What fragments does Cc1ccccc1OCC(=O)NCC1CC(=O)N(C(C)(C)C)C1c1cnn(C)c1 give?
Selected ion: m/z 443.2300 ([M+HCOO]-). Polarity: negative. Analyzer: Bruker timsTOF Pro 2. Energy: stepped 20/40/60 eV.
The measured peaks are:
m/z (Th);height;annotation
106.0665;28;C7H8N-
107.0509;374;C7H7O-
164.0697;34;
220.1456;80;C12H18N3O-
232.1445;26;C13H18N3O-
283.1568;26;C16H19N4O-
339.2204;153;C20H27N4O-
397.2253;999;C22H29N4O3-
443.2308;21;
